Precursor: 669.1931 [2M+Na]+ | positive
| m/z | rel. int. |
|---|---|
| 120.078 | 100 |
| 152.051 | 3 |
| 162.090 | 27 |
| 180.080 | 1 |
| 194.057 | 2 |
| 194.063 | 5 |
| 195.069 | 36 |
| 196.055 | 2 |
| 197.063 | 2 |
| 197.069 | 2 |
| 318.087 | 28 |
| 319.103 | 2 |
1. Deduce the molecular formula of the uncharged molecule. C11H16F3N5OS
2. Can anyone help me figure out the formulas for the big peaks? 120.078 C6H11NNa+
3. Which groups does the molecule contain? amide, thioether, piperidine, trifluoromethyl
4. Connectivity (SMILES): CC1CCCN(C(=O)CSc2nnnn2CC(F)(F)F)C1
5. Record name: 1-(3-methylpiperidin-1-yl)-2-{[1-(2,2,2-trifluoroethyl)-1H-1,2,3,4-tetrazol-5-yl]sulfanyl}ethan-1-one
6. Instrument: Bruker timsTOF Pro 2
7. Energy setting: 60 eV
8. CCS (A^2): 242.4
